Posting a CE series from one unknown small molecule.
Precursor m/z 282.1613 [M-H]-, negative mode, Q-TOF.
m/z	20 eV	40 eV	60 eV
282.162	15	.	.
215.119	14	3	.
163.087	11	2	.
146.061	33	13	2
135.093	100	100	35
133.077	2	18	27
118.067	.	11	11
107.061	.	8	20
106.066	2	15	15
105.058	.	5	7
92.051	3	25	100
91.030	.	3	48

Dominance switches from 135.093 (C8H11N2-) to 92.051 (C6H6N-) across the collision energy range.
Major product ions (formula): 215.119 C13H15N2O-; 163.087 C9H11N2O-; 146.061 C9H8NO-; 135.093 C8H11N2-; 133.077 C8H9N2-; 118.067 C8H8N-; 107.061 C6H7N2-; 106.066 C7H8N-. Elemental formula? C17H21N3O. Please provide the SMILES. C(CC(=O)Nc1ccccc1)N1CCCC1c1ccc[nH]1.
